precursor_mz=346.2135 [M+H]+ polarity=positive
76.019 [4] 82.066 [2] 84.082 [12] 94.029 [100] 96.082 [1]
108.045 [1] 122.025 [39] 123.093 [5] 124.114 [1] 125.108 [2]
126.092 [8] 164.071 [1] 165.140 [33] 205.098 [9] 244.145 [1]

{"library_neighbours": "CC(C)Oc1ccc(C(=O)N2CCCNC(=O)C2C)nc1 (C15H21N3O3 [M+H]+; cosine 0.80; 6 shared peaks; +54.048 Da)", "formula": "C19H27N3O3", "fragments": "165.140 C10H17N2+; 122.025 C6H4NO2+; 94.029 C5H4NO+", "name": "N-cyclopropyl-N-({1-[5-(propan-2-yloxy)pyridine-3-carbonyl]pyrrolidin-2-yl}methyl)acetamide", "smiles": "CC(=O)N(CC1CCCN1C(=O)c1cncc(OC(C)C)c1)C1CC1", "instrument": "Bruker timsTOF Pro 2", "collision_energy": "60 eV", "ccs": "185.5"}
